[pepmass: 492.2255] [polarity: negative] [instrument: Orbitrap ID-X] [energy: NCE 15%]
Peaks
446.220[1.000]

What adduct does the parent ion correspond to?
[M+HCOO]-
Formula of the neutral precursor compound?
C25H29N5O3
Assigned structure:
O=C(Nc1cccc(C(=O)N2CCCC(CN3CCOCC3)C2)c1)c1ccc2nc[nH]c2c1
